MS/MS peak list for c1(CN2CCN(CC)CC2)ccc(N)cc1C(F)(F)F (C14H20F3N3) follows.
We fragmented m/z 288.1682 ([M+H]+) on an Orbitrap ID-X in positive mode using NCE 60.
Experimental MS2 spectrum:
72.0805,55
115.1227,269
127.0352,23
174.0526,1000
